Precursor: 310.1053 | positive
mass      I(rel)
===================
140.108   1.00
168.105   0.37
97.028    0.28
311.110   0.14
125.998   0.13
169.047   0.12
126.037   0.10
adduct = [M+H-H2O]+
candidate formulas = C8H18ClF4N5O2 (+0.2 ppm), C16H16F3NO3 (+1.1 ppm), C14H16ClF2N5 (+7.2 ppm), C9H19F2N7S2 (-7.8 ppm), C16H22ClNO2S (+8.0 ppm); 55 CHNOPSFCl formulas within 10 ppm
formula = C16H16F3NO3
smiles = O=C(O)C1(C(=O)N2CCC(c3cccc(C(F)(F)F)c3)C2)CC1
instrument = Bruker timsTOF Pro 2
collision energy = 20 eV
